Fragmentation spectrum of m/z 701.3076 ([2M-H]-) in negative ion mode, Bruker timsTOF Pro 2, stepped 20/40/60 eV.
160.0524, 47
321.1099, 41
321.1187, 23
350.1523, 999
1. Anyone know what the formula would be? C20H21N3O3
2. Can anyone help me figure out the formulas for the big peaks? 350.1523 C20H20N3O3-, 160.0524 C8H6N3O-
3. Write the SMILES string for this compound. CCOc1cc2c(cc1CNC(=O)c1ccc3[nH]cnc3c1)OC(C)C2
4. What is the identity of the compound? N-[(5-ethoxy-2-methyl-2,3-dihydro-1-benzofuran-6-yl)methyl]-1H-1,3-benzodiazole-5-carboxamide
